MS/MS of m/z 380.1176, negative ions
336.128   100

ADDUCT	[M-H]-
FORMULA	C18H23NO6S
FRAGMENTS	336.128 C17H22NO4S-
SMILES	COC1CCC(N(C)S(=O)(=O)c2ccc3oc(C(=O)O)c(C)c3c2)CC1
INSTRUMENT	Bruker timsTOF Pro 2
COLLISION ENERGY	20 eV
CCS	210.2
